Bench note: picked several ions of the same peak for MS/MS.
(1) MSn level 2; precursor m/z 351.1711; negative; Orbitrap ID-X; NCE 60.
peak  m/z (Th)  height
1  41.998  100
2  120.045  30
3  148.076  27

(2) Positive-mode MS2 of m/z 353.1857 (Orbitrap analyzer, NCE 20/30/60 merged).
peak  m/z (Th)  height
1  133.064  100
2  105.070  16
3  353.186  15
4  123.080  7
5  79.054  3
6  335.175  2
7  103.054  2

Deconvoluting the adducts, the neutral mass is 352.1784 from 351.1711 as [M-H]-; 352.1784 from 353.1857 as [M+H]+.
1. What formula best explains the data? C21H24N2O3
2. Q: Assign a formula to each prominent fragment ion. from the [M+H]+ precursor, 133.064 C9H9O+, 105.070 C8H9+
3. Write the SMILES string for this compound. COc1ccc(N2CC(CNC(=O)c3ccc(C)c(C)c3)CC2=O)cc1
